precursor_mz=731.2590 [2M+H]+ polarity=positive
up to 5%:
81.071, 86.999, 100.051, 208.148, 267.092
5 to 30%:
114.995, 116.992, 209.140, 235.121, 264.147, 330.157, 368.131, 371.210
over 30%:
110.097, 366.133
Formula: C16H20ClN5O3
Fragments: 366.133 C16H21ClN5O3+, 209.140 C10H17N4O+, 114.995 C5H4ClO+, 110.097 C7H12N+
Smiles: Cn1c(C2C(C3CC3)CCN2C(=O)NCc2ccc(Cl)o2)n[nH]c1=O
Instrument: Bruker timsTOF Pro 2
Collision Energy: stepped 20/40/60 eV
Ccs: 247.3
